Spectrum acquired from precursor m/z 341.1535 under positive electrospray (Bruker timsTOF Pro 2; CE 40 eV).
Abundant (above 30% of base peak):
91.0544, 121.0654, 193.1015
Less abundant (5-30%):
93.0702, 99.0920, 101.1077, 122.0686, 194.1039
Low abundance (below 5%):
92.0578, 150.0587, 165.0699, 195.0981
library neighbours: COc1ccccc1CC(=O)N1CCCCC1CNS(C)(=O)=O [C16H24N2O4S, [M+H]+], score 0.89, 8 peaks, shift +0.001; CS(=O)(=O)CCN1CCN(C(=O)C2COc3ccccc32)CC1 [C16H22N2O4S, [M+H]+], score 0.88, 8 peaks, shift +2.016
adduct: [M+H]+
formula: C16H24N2O4S
fragments: 121.0654 C8H9O+; 101.1077 C5H13N2+; 91.0544 C7H7+
diagnostic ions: 91.0544 = benzyl/tropylium
groups: amide; methoxy; sulfonamide; benzene ring
smiles: CCS(=O)(=O)N1CCCN(C(=O)Cc2ccccc2OC)CC1
